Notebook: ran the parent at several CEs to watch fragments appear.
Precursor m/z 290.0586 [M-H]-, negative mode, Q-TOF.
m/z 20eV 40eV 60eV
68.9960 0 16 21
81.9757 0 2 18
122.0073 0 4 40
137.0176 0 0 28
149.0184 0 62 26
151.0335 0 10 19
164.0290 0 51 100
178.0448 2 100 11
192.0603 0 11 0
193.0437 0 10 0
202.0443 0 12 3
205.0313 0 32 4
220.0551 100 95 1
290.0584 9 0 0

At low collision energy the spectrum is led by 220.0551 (C10H10N3OS-); at high energy, 164.0290 (C7H6N3S-) takes over.
FRAGMENTS	220.0551 C10H10N3OS-, 202.0443 C10H8N3S-, 193.0437 C9H9N2OS-, 192.0603 C9H10N3S-, 178.0448 C8H8N3S-, 164.0290 C7H6N3S-, 151.0335 C7H7N2S-, 149.0184 C7H5N2S-
FORMULA	C11H12F3N3OS
SMILES	Cc1csc2ncnc(NCC(C)(O)C(F)(F)F)c12
